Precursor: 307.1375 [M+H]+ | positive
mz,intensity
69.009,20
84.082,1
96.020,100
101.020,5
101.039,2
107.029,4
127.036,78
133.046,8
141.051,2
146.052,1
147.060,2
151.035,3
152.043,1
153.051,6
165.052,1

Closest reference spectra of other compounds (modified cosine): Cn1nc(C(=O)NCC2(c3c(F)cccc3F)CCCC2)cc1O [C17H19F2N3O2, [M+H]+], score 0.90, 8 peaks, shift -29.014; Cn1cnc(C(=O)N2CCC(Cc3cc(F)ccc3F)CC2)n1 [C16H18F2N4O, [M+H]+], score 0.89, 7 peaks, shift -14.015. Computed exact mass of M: 306.1292. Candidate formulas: C15H16F2N4O (+3.3 ppm), C12H23ClN4OS (+6.9 ppm), C10H19FN6O2S (+9.1 ppm); 33 CHNOPSFCl formulas within 10 ppm. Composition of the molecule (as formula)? C15H16F2N4O. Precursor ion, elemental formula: C15H17F2N4O+. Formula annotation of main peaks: 153.051 C9H7F2+, 151.035 C9H5F2+, 127.036 C7H5F2+, 107.029 C7H4F+, 96.020 C3H2N3O+. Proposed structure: O=C(c1nc[nH]n1)N1CCC(Cc2ccc(F)c(F)c2)CC1. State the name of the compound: 4-[(3,4-difluorophenyl)methyl]-1-(1H-1,2,4-triazole-3-carbonyl)piperidine. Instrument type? Bruker timsTOF Pro 2. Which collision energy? 60 eV.
